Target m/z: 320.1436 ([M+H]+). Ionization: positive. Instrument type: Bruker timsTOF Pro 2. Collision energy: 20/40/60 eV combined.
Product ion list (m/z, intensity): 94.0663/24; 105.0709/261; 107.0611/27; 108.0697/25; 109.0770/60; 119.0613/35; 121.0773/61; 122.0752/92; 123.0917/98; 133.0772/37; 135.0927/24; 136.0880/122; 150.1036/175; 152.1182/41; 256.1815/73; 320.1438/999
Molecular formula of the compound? C16H21N3O2S
Which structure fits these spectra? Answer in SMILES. Cc1ccc(CS(=O)(=O)N2CCCc3c(cnn3C)C2)cc1
